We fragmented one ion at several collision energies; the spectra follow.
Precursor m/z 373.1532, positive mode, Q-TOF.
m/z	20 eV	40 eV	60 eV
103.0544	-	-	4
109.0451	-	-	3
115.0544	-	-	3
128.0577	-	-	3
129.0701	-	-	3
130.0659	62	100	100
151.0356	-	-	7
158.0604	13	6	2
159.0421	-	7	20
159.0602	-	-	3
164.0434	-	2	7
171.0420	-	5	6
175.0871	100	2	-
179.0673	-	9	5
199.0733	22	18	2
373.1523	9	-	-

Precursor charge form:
[M+H]+
Major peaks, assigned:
199.0733 C11H10F3+; 175.0871 C10H11N2O+; 159.0421 C8H6F3+; 158.0604 C10H8NO+
Top-ranked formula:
C21H19F3N2O
Output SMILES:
O=C(Cc1c[nH]c2ccccc12)NC1(c2cccc(C(F)(F)F)c2)CCC1
